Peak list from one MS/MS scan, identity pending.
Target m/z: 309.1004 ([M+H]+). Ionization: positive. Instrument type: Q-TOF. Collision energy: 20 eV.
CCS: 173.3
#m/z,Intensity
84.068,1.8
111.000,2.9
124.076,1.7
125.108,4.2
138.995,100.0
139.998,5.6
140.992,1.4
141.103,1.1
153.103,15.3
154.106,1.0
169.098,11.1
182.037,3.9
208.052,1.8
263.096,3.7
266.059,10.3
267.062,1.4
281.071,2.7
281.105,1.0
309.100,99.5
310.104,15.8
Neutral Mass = 308.0928
Fragments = 266.059 C13H13ClNO3+; 263.096 C14H16ClN2O+; 182.037 C9H9ClNO+; 169.098 C8H13N2O2+; 153.103 C8H13N2O+; 138.995 C7H4ClO+; 125.108 C7H13N2+
Neutral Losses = CH2O2 (formic acid (or H2O + CO)) to 263.096
Formula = C15H17ClN2O3
Name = 3-[4-(3-chlorobenzoyl)piperazin-1-yl]oxolan-2-one
Smiles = O=C1OCCC1N1CCN(C(=O)c2cccc(Cl)c2)CC1
